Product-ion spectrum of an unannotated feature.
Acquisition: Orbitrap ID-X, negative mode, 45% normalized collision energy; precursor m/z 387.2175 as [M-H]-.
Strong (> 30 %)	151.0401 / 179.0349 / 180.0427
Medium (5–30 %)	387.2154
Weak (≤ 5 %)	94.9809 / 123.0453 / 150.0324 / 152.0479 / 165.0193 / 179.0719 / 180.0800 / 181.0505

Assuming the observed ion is [M-H]-, M is 387.2175 + 1.0073 = 388.2248 Da.
Searched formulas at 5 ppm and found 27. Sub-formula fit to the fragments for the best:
C21H34F2O2S 0.0 ppm, 99%
C23H32O5 -0.5 ppm, 99%
C17H33N4O4P +2.1 ppm, 99%
C16H29FN6O4 +3.5 ppm, 99%
C14H31F3N6OS +4.0 ppm, 99%
Candidate C23H32O5 preferred (-0.5 ppm, RDBE 8); candidates such as C21H34F2O2S achieve the same coverage only with more heteroatom kinds.
Observed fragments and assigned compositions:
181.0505 C9H9O4-, loss of C14H22O
180.0427 C9H8O4-, loss of C14H23O
179.0349 C9H7O4-, loss of C14H24O
151.0401 C8H7O3-, loss of C15H24O2
Observed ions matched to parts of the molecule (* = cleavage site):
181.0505 *Cc1c(O)cc(CO)c(C=O)c1O
180.0427 *Cc1c(O)cc(CO)c(C=O)c1O
179.0349 *Cc1c(O)cc(CO)c(C=O)c1O
Our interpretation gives Myrothecisin D (C23H32O5): CC1CCC2C(=CCC(O)C2(C)C)C1(C)Cc1c(O)cc(CO)c(C=O)c1O
